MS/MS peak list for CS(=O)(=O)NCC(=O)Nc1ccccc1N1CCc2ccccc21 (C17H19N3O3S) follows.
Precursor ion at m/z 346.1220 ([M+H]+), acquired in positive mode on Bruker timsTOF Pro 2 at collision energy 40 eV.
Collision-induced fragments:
Abundant, over 30%: 108.012	194.097	209.108	210.114	211.123	220.100	221.108	237.103 | Less abundant, 5 to 30%: 118.065	195.096	219.092	223.123
